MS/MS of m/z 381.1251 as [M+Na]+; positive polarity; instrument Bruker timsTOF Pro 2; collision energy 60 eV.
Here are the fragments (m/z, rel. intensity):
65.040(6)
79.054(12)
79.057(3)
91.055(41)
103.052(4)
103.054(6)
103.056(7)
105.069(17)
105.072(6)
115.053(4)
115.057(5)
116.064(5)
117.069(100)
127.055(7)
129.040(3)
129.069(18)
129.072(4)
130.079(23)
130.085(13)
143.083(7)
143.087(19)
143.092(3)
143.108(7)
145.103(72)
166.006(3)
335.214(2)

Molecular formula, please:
C19H22N2O3S
Annotated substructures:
amide, aniline nitrogen, sulfonamide, benzene ring
Structure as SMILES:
CC1(C)CC(NC(=O)c2ccccc2NS(C)(=O)=O)c2ccccc21
Name:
N-(3,3-dimethyl-2,3-dihydro-1H-inden-1-yl)-2-methanesulfonamidobenzamide
